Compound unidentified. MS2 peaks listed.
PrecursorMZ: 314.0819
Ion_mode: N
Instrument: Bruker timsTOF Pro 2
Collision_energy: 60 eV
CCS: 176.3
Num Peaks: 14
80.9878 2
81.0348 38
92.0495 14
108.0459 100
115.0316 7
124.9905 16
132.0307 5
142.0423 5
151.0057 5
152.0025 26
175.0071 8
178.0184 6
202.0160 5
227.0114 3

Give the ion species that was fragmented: [M-H-H2O]-
Neutral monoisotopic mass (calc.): 333.0993
Parent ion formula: C15H13ClN5O-
Which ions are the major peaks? 202.0160 C10H5ClN3-; 178.0184 C8H5ClN3-; 175.0071 C9H4ClN2-; 152.0025 C6H3ClN3-; 124.9905 C5H2ClN2-; 108.0459 C6H6NO-; 92.0495 C6H6N-; 81.0348 C5H5O-
Propose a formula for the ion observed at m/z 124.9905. C5H2ClN2-
What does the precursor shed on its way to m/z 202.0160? C5H8N2O
Neutral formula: C15H16ClN5O2
Double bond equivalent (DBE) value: 10
Which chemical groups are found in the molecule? alcohol, nitrile, pyridine, piperidine, aryl chloride
Q: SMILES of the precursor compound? Cc1noc(CC2(O)CCCN(c3ccc(Cl)c(C#N)n3)C2)n1
